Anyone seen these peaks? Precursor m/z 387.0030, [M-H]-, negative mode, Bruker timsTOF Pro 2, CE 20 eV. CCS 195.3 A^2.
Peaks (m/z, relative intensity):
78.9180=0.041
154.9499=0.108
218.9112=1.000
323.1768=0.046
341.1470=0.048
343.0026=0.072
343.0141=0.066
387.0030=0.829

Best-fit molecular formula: C14H17BrN2O4S. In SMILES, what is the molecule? O=C(O)c1ccc(S(=O)(=O)N2CCN(C3CC3)CC2)c(Br)c1.
